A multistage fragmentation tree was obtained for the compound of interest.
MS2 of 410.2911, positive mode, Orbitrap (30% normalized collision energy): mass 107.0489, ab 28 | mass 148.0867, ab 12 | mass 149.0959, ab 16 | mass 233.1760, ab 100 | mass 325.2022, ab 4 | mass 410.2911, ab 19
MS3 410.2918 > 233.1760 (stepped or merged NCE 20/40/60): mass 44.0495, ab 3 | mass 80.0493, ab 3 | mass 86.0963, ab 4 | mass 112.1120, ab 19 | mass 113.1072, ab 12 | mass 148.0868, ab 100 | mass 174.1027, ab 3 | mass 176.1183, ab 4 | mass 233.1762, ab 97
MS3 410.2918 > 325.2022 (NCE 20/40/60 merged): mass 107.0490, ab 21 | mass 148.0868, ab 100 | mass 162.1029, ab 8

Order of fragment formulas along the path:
C24H36N5O+ -(C11H15NO)-> C13H21N4+
C24H36N5O+ -(C5H11N)-> C19H25N4O+
Adduct	[M+H]+
Formula	C24H35N5O
Smiles	CCCN1CCN(c2ncc3c(n2)CCN(Cc2ccc(OC(C)C)cc2)C3)CC1
Name	1-(6-{[4-(PROPAN-2-YLOXY)PHENYL]METHYL}-5H,6H,7H,8H-PYRIDO[4,3-D]PYRIMIDIN-2-YL)-4-PROPYLPIPERAZINE
